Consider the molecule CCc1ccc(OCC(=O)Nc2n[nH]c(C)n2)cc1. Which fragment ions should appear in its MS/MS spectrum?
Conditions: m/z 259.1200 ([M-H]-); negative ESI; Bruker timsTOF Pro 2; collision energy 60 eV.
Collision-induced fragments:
130.0529 4
123.0321 96
121.0659 89
119.0500 2
109.0536 3
107.0364 12
106.0435 100
105.0324 2
97.0526 10
79.0317 3
